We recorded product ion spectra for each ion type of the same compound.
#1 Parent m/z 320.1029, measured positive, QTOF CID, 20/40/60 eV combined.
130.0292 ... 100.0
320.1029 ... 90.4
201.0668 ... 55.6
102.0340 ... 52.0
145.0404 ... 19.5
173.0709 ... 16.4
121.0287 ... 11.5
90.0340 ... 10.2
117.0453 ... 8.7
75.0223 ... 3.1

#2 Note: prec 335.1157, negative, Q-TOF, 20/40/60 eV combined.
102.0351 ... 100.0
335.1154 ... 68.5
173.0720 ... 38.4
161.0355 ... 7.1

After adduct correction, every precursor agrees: 336.1222 from 320.1029 as [M+H-NH3]+; 336.1230 from 335.1157 as [M-H]-.
{"formula": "C18H16N4O3", "fragments": "from the [M-H]- precursor, 173.0720 C10H9N2O-; 161.0355 C8H5N2O2-; 102.0351 C7H4N-", "smiles": "c1cccc2c(=O)n(CC)nc(C(=O)Nc3ccc(C(N)=O)cc3)c12", "name": "N-(4-carbamoylphenyl)-3-ethyl-4-oxo-3,4-dihydrophthalazine-1-carboxamide"}
